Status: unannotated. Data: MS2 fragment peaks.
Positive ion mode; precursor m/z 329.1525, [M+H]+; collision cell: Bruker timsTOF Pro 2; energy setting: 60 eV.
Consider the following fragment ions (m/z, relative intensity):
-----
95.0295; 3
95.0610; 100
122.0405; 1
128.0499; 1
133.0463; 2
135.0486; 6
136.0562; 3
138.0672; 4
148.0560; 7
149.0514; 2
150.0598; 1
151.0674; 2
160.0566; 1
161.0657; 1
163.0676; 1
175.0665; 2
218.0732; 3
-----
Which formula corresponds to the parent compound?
C16H17FN6O
Candidate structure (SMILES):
Cc1cc(NC(=O)NCc2ccnn2C)nn1-c1cccc(F)c1
